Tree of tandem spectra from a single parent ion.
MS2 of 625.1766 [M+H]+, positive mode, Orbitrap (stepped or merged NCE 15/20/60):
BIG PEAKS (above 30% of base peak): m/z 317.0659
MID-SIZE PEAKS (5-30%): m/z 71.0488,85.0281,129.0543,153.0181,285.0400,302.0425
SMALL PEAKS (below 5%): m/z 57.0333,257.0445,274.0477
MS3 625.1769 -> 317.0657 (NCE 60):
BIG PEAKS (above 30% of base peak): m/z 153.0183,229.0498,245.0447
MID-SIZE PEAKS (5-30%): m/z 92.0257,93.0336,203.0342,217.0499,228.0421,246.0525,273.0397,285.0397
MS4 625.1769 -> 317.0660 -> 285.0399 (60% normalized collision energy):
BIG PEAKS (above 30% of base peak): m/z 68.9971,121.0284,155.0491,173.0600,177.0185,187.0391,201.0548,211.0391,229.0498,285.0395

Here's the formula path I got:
C28H33O16+ -(C12H20O9)-> C16H13O7+ -(CH4O)-> C15H9O6+
1. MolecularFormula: C28H32O16
2. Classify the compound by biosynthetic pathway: Shikimates and Phenylpropanoids > Flavonoids > Flavonols
3. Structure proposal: C1(O)C(O)C(C)OC(OCC2OC(Oc3c(-c4ccc(O)c(OC)c4)oc4cc(O)cc(O)c4c3=O)C(O)C(O)C2O)C1O
4. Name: Narcissoside
5. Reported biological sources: Calendula officinalis, Ginkgo biloba, among others
